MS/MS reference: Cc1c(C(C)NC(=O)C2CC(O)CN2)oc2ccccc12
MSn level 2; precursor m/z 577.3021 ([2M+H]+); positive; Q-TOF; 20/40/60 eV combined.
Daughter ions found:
(86.060 5)  (131.080 5)  (131.084 8)  (159.081 100)  (160.101 6)  (289.156 89)
Collision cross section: 221.7
